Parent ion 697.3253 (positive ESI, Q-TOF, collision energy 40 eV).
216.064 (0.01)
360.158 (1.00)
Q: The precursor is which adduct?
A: [2M+Na]+
Q: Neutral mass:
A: 337.1678
Q: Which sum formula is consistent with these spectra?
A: C21H23NO3
Q: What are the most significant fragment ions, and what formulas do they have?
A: 360.158 C21H23NNaO3+
Q: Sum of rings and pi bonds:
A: 11
Q: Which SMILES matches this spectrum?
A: Cc1ccccc1C1(NC(=O)CCc2ccccc2C(=O)O)CCC1
